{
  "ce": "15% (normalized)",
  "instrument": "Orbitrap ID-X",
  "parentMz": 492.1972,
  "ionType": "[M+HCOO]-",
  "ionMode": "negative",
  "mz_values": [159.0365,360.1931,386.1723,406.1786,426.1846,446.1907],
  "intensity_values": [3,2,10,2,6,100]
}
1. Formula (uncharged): C21H24F3N7O
2. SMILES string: c1(C(F)(F)F)cc(C#N)ccc1CNC(=O)C1CCCC(Nc2nc(C)nc(NC)n2)C1
